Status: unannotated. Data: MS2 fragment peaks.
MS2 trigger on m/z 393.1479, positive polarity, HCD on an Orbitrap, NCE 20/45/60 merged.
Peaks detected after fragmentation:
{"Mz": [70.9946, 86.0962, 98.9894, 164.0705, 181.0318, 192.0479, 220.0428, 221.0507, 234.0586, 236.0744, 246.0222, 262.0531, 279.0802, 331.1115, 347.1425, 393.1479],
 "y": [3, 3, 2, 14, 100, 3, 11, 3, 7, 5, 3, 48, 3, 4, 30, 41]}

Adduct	[M+H]+
Formula	C19H24N2O5S
Smiles	C(C)(C)CC(NC(=O)c1sc(-c2ccc(OC)c(OC)c2)nc1C)C(=O)O
Name	EiM08-12818
